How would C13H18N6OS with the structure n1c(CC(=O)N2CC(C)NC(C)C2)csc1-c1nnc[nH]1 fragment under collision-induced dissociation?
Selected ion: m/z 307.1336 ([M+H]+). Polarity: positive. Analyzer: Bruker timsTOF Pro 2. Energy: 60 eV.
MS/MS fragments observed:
70.9952	24
95.0356	15
98.0970	10
115.1234	7
137.0174	3
165.0236	100
192.0344	4
193.0181	5
Ion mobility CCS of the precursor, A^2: 165.4
